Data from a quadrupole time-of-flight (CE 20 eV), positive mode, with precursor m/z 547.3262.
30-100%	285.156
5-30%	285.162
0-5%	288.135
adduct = [2M+Na]+
formula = C15H22N2O2
